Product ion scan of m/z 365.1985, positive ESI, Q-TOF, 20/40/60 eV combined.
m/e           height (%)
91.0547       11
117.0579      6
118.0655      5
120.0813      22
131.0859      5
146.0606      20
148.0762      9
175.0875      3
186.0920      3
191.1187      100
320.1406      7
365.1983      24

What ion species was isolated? [M+H]+
Which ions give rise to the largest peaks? 191.1187 C11H15N2O+; 148.0762 C9H10NO+; 146.0606 C9H8NO+; 120.0813 C8H10N+; 91.0547 C7H7+
Predicted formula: C21H24N4O2
Ring/double-bond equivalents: 12
What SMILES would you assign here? c1cc(CC)ccc1-c1noc(CNc2ccc(C(=O)NCC)cc2C)n1
What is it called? N-ethyl-4-({[3-(4-ethylphenyl)-1,2,4-oxadiazol-5-yl]methyl}amino)-3-methylbenzamide
